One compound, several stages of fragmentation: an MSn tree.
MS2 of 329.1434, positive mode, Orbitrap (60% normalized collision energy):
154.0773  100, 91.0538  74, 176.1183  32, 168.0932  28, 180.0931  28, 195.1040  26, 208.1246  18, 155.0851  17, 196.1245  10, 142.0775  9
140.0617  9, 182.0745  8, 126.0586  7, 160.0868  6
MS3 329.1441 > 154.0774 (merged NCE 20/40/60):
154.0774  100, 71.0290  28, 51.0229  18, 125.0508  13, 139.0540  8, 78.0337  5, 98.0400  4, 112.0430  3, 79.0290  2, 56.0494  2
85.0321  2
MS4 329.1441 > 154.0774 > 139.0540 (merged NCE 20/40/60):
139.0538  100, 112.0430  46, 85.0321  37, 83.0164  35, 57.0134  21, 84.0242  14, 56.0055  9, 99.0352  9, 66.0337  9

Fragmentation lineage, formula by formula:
C14H22FN4O2S+ -(C7H13NO2S)-> C7H9FN3+ -(CH3)-> C6H6FN3+
{"adduct": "[M+H]+", "formula": "C14H21FN4O2S", "smiles": "CCc1ncnc(N2CCC(NS(=O)(=O)C3CC3)CC2)c1F", "name": "N-[1-(6-ethyl-5-fluoropyrimidin-4-yl)piperidin-4-yl]cyclopropanesulfonamide"}
